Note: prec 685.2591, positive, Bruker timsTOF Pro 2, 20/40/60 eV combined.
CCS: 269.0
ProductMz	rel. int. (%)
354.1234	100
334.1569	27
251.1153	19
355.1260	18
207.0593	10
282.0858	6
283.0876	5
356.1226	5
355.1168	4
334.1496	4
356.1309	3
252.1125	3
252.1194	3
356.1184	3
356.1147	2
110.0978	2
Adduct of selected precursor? [2M+Na]+. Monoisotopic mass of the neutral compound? 331.1354. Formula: C17H21N3O2S. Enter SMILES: CC(Sc1ncc(-c2ccccc2)n1CC1CCCO1)C(N)=O.
